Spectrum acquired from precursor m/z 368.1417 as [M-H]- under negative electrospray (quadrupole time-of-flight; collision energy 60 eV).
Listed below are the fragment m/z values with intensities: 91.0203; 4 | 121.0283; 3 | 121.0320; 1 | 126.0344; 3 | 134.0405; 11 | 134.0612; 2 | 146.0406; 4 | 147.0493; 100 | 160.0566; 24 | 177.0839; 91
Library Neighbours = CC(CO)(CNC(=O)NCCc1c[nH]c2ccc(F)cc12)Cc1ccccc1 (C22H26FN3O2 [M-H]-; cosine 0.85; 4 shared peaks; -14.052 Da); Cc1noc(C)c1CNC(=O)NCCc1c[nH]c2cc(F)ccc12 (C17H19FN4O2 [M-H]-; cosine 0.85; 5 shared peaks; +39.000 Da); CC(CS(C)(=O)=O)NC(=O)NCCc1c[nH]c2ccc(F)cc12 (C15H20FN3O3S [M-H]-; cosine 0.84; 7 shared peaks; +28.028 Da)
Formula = C20H20FN3O3
Fragments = 177.0839 C10H10FN2-, 160.0566 C10H7FN-, 147.0493 C9H6FN-, 146.0406 C9H5FN-, 134.0405 C8H5FN-
Rdbe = 12
Groups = urea, benzene ring, indole, aryl fluoride
Smiles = CC(NC(=O)NCCc1c[nH]c2ccc(F)cc12)c1ccc2c(c1)OCO2
Name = 1-[1-(1,3-dioxaindan-5-yl)ethyl]-3-[2-(5-fluoro-1H-indol-3-yl)ethyl]urea
